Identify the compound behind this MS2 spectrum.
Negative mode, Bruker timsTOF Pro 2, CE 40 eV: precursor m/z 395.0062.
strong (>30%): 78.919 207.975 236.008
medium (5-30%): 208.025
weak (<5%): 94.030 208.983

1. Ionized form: [M-H]-
2. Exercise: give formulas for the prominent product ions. 236.008 C11H11BrN-; 207.975 C9H7BrN-; 78.919 Br-
3. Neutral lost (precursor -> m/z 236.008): C5H5NO3S
4. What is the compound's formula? C16H17BrN2O3S
5. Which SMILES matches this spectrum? Cc1cc(CS(=O)(=O)N2CC3(CCC3)c3cc(Br)ccc32)no1
